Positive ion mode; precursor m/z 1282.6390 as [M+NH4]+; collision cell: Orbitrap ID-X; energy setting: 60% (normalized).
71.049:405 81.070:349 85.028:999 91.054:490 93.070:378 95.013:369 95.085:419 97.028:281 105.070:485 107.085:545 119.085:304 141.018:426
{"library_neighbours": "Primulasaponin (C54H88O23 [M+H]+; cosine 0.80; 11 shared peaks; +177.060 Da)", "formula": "C60H96O28", "rdbe": "13", "class": "Lipids and lipid-like molecules > Prenol lipids > Terpene glycosides", "smiles": "CC(=O)OC1C(OC(=O)C(C)C)C2(CO)C(CC1(C)C)C1=CCC3C4(C)CCC(OC5OC(C)C(OC6OC(C(=O)O)C(O)C(OC7OC(CO)C(O)C(O)C7OC7OC(CO)C(O)C(O)C7O)C6O)C(O)C5O)C(C)(C)C4CCC3(C)C1(C)C(O)C2O"}
